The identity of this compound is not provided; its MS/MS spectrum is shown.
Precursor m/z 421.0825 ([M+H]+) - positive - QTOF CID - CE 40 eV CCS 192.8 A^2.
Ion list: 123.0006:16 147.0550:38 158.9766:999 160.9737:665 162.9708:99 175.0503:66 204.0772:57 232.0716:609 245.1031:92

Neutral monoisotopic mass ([M+H]+): 421.0825 - 1.0073 = 420.0752 Da
Exam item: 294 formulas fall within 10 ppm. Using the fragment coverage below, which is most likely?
C10H13F5N8O3S +0.2 ppm, 100%
C12H11F3N8O6 -0.3 ppm, 100%
C19H18Cl2N4O3 -0.9 ppm, 100%
Equal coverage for C19H18Cl2N4O3 and C12H11F3N8O6 in the MS/MS; the formula we report is C19H18Cl2N4O3 (-0.9 ppm, RDBE 12).
Annotated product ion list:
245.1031 C12H13N4O2+, loss of C7H6Cl2O
232.0716 C11H10N3O3+, loss of C8H9Cl2N
204.0772 C10H10N3O2+, loss of C9H9Cl2NO
175.0503 C9H7N2O2+, loss of C10H12Cl2N2O
158.9766 C7H5Cl2+, loss of C12H14N4O3
Substructures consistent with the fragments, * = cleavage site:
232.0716 *C(=O)c1cnc2c(c1C)c(=O)n(C)c(=O)n2C
204.0772 *c1cnc2c(c1C)c(=O)n(C)c(=O)n2C
158.9766 *Cc1cccc(Cl)c1Cl
The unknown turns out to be N-[(2,3-dichlorophenyl)methyl]-N,1,3,5-tetramethyl-2,4-dioxo-1H,2H,3H,4H-pyrido[2,3-d]pyrimidine-6-carboxamide; its formula is C19H18Cl2N4O3 and its SMILES is CN(Cc1cccc(Cl)c1Cl)C(=O)c1cnc2c(c1C)c(=O)n(C)c(=O)n2C.
